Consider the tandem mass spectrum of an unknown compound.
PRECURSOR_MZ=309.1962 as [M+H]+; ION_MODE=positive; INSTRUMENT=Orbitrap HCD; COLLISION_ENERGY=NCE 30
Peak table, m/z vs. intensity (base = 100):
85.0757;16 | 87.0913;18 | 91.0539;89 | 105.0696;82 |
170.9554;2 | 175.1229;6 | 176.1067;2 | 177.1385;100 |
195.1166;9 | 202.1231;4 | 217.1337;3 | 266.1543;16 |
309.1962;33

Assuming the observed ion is [M+H]+, M is 309.1962 - 1.0073 = 308.1889 Da.
Exam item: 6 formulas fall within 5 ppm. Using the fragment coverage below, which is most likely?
C20H24N2O +0.2 ppm, 100%
C12H26ClFN6 -0.7 ppm, 17%
C10H22F2N8O +1.5 ppm, 49%
C17H25FN2O2 -3.5 ppm, 97%
Fragment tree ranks C20H24N2O first (+0.2 ppm, RDBE 10).
MS2 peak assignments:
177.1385 C11H17N2+, loss of C9H8O
105.0696 C8H9+, loss of C12H16N2O
91.0539 C7H7+, loss of C13H18N2O; benzyl/tropylium
87.0913 C4H11N2+, loss of C16H14O
85.0757 C4H9N2+, loss of C16H16O
Portions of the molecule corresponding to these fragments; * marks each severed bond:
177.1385 *N1CCN(Cc2ccccc2)CC1
105.0696 *C(C)c1ccccc1
91.0539 *Cc1ccccc1
87.0913 *N1CCN(*)CC1
Correct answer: c1cccc(CN2CCN(C(=O)C(C)c3ccccc3)CC2)c1 with formula C20H24N2O
